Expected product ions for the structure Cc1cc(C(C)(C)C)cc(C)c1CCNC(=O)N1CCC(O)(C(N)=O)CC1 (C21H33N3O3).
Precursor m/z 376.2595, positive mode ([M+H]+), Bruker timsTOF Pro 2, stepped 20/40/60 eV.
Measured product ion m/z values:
big peaks | 145.097; 100.076
mid-size peaks | 376.259; 189.164; 128.071; 110.060; 98.060
small peaks | 171.077
Collision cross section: 192.2
